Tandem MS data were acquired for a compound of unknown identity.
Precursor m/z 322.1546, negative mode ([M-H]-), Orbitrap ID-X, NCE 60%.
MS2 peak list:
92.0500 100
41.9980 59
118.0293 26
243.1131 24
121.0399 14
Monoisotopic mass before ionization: 323.1634
Identify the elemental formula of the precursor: C19H20N3O2-
For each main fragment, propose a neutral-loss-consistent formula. 243.1131 C14H15N2O2-, 121.0399 C6H5N2O-, 118.0293 C7H4NO-, 92.0500 C6H6N-, 41.9980 CNO-
Proposed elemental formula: C19H21N3O2
Double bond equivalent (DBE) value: 11
Detected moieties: amide, benzene ring, pyridine
Tentative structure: O=C(Nc1cccc(C(=O)NC2CCCCC2)c1)c1cccnc1
